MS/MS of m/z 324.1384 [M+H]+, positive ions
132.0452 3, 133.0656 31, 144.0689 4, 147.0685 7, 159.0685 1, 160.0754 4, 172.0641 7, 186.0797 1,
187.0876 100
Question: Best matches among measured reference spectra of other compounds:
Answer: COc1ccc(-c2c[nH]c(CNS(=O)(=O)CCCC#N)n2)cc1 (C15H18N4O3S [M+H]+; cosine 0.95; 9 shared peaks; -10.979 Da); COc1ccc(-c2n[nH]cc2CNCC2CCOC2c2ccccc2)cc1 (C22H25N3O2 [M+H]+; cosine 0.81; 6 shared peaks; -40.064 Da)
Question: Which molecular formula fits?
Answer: C15H21N3O3S
Question: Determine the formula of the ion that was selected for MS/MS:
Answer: C15H22N3O3S+
Question: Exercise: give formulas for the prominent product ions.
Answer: 187.0876 C11H11N2O+; 172.0641 C10H8N2O+; 144.0689 C9H8N2+
Question: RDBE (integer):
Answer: 7
Question: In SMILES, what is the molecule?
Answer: CCCCS(=O)(=O)NCc1nc(-c2ccc(OC)cc2)c[nH]1
Question: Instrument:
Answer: Bruker timsTOF Pro 2
Question: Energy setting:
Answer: 40 eV
Question: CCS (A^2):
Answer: 182.9
